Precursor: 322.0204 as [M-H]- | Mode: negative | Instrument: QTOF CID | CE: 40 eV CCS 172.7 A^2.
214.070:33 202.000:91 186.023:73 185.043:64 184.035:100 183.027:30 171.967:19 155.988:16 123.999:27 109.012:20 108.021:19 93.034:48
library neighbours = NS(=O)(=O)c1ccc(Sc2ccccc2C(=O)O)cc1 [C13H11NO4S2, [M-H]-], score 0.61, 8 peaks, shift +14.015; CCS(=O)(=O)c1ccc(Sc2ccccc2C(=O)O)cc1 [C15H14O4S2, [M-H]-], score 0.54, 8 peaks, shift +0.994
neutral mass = 323.0286
formula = C14H13NO4S2
fragments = 202.000 C7H8NO2S2-; 185.043 C12H9S-; 184.035 C12H8S-; 183.027 C12H7S-; 93.034 C6H5O-
smiles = CNS(=O)(=O)c1ccc(Sc2ccccc2C(=O)O)cc1
name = 2-{[4-(methylsulfamoyl)phenyl]sulfanyl}benzoic acid
